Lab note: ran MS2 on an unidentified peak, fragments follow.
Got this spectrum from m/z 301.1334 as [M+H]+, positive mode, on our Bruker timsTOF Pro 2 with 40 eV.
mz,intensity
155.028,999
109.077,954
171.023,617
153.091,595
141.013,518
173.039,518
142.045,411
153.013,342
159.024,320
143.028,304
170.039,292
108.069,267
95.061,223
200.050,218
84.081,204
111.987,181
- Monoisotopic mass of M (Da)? 300.1256
- Which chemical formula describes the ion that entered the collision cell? C12H21N4O3S+
- Write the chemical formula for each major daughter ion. 173.039 C6H9N2O2S+; 171.023 C6H7N2O2S+; 159.024 C5H7N2O2S+; 155.028 C6H7N2OS+; 153.013 C6H5N2OS+; 143.028 C5H7N2OS+; 141.013 C5H5N2OS+; 109.077 C6H9N2+
- m/z 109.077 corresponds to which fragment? C6H9N2+
- How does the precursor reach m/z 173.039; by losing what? C6H12N2O
- Which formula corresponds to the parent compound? C12H20N4O3S
- Rings/DBs: 5
- Functional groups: amide, sulfonamide, pyrazole
- What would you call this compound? 2-{4-[cyclopropyl(ethyl)sulfamoyl]-3,5-dimethyl-1H-pyrazol-1-yl}acetamide
- Structure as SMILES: CCN(C1CC1)S(=O)(=O)c1c(C)nn(CC(N)=O)c1C
